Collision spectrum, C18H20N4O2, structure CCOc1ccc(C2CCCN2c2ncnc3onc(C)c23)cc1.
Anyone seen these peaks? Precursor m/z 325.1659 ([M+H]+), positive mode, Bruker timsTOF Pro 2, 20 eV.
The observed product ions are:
135.0811 : 5%
147.0812 : 11%
175.1125 : 29%
203.0938 : 59%
325.1665 : 100%
CCS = 178.6
